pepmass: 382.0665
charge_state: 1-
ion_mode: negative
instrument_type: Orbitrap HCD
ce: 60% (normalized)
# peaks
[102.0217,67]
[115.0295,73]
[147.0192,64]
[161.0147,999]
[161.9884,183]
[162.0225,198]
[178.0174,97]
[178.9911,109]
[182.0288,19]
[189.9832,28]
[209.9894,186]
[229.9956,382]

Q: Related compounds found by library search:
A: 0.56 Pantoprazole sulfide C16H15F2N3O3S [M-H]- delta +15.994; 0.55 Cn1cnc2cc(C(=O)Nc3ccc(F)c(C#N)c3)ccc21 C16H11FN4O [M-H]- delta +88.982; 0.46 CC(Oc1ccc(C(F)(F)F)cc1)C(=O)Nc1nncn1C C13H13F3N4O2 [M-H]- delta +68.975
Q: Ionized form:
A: [M-H]-
Q: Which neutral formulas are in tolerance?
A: C22H10F5N (+1.1 ppm), C8H14ClF4N7O4 (+1.5 ppm), C16H15F2N3O4S (-3.5 ppm); 83 CHNOPSFCl formulas within 5 ppm
Q: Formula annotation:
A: C16H15F2N3O4S
Q: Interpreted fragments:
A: 161.0147 C8H2FN2O-, 115.0295 C7H3N2-, 102.0217 C6H2N2-
Q: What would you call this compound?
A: pantoprazole
Q: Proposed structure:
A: COc1ccnc(C[S+]([O-])c2nc3ccc(OC(F)F)cc3[nH]2)c1OC
